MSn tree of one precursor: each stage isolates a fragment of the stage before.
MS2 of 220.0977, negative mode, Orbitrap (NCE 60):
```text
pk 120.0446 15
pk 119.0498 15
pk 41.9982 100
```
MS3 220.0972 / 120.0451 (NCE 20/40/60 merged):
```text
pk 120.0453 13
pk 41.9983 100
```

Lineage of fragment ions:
C12H14NO3-, minus C5H8O2 gives C7H6NO-
Adduct	[M-H]-
Formula	C12H15NO3
Smiles	CC(C)(C)NC(=O)c1ccccc1C(=O)O
